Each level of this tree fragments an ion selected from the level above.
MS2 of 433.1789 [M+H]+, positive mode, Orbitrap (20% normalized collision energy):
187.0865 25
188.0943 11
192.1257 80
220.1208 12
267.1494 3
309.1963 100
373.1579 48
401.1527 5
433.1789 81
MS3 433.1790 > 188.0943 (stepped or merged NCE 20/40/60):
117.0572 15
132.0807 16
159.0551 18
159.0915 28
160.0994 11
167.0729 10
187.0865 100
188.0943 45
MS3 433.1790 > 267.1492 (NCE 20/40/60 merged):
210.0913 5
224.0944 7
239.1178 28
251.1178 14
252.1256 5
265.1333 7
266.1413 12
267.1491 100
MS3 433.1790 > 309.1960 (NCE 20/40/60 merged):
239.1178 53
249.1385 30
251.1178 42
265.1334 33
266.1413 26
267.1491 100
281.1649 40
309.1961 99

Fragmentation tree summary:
C22H29N2O5S+ -(C11H17O4S)-> C11H12N2O+
Q: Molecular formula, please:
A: C22H28N2O5S
Q: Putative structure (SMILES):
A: CCCOc1ccc(S(=O)(=O)Nc2ccc3c(c2)N(C(=O)COC)CCC3)cc1C
